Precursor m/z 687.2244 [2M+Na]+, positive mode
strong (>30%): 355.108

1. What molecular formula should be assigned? C17H17FN2O4
2. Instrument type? Bruker timsTOF Pro 2
3. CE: 20 eV
4. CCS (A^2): 243.2
